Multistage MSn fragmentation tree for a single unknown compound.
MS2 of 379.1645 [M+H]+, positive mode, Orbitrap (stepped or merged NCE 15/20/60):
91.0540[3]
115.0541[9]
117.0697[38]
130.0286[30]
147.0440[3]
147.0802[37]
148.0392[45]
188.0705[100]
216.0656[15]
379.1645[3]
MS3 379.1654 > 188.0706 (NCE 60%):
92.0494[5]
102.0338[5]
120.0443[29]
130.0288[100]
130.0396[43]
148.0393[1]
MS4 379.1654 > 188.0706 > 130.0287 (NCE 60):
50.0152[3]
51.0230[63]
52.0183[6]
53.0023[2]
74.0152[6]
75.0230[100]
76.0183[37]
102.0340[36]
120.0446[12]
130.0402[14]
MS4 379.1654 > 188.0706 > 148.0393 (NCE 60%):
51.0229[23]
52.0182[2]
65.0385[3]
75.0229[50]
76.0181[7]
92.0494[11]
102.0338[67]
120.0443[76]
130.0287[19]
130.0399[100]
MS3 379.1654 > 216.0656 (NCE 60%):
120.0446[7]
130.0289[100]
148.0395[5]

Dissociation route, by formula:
C22H23N2O4+ -(C11H13NO2)-> C11H10NO2+ -(C3H6O)-> C8H4NO+
C22H23N2O4+ -(C11H13NO2)-> C11H10NO2+ -(C3H4)-> C8H6NO2+
C22H23N2O4+ -(C10H13NO)-> C12H10NO3+
Identify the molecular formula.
C22H22N2O4
In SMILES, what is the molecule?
CC(C)(C(=O)NCc1cccc2c1CCOC2)N1C(=O)c2ccccc2C1=O
